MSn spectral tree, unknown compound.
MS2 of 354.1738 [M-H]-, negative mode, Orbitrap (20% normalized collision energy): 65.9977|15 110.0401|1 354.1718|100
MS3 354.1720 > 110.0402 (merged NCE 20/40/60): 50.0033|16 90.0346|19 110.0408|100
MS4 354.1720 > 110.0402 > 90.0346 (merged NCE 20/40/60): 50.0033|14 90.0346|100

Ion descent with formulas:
C19H21FN5O- -(C13H16N4O)-> C6H5FN- -(FH)-> C6H4N-
formula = C19H22FN5O
smiles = N#CC1C(=O)NC(N2CCN(c3ccccc3F)CC2)=NC12CCCC2
